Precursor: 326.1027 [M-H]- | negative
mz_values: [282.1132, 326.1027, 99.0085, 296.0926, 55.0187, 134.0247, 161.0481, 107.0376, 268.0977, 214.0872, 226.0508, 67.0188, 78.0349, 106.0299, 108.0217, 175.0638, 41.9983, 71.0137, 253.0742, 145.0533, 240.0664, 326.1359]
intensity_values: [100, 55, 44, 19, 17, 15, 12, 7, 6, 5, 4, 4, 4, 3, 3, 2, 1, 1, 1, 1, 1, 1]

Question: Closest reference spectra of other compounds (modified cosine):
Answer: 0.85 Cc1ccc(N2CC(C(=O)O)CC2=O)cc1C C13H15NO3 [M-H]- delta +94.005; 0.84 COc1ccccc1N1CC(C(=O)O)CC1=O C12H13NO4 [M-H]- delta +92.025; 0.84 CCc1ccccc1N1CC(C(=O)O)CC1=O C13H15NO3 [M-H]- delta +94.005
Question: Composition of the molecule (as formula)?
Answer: C18H17NO5
Question: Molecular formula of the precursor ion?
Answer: C18H16NO5-
Question: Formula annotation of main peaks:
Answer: 296.0926 C17H14NO4-, 282.1132 C17H16NO3-, 134.0247 C7H4NO2-, 99.0085 C4H3O3-, 55.0187 C3H3O-
Question: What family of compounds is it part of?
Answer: Diphenylethers
Question: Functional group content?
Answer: carboxylic acid, lactam, methoxy, benzene ring
Question: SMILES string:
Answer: COc1ccccc1Oc1ccc(N2CC(C(=O)O)CC2=O)cc1
Question: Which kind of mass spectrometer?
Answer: Orbitrap ID-X, MSn scans merged into one pseudo-MS2
Question: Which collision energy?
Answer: NCE 20/30/40/60 merged
